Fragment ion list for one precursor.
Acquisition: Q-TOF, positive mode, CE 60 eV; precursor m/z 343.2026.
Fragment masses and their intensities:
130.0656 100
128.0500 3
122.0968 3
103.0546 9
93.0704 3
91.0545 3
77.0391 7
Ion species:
[M+H]+
Which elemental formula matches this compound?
C20H26N2O3
Give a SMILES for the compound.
CCOC1CC(O)C12CCN(C(=O)Cc1c[nH]c3ccccc13)CC2
Compound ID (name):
1-{1-ethoxy-3-hydroxy-7-azaspiro[3.5]nonan-7-yl}-2-(1H-indol-3-yl)ethan-1-one
